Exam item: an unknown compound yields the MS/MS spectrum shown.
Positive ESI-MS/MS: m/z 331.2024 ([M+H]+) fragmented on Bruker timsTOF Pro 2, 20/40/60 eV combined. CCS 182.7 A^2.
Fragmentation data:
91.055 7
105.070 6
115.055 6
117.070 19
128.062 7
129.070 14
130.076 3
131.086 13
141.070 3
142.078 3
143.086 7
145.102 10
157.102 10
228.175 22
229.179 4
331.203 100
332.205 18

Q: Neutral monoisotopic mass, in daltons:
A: 330.1943
Q: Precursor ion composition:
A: C19H27N2O3+
Q: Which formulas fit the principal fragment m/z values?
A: 228.175 C16H22N+, 157.102 C12H13+, 145.102 C11H13+, 131.086 C10H11+, 129.070 C10H9+, 128.062 C10H8+, 117.070 C9H9+, 91.055 C7H7+
Q: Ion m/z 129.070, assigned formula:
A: C10H9+
Q: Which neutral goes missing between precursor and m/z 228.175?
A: C3H5NO3
Q: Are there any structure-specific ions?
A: 91.055 = benzyl/tropylium
Q: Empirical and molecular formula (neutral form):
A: C19H26N2O3
Q: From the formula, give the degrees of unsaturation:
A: 8
Q: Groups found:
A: carboxylic acid; amide; tertiary amine; benzene ring; piperidine
Q: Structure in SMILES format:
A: O=C(O)CNC(=O)CN1CCCC2(CCCCc3ccccc32)C1
